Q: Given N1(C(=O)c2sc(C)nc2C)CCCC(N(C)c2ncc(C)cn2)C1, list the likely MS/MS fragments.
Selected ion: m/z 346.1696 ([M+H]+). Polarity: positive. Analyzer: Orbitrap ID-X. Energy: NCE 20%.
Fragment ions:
strong (>30%): 223.0899 [C11H15N2OS+] 346.1691 [C17H24N5OS+]
medium (5-30%): 140.0162 [C6H6NOS+]
weak (<5%): 233.1398 [C12H17N4O+]
